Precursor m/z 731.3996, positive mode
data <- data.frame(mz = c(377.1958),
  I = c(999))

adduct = [2M+Na]+
formula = C20H26N4O2
instrument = Bruker timsTOF Pro 2
collision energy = 20/40/60 eV combined
ccs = 263.6
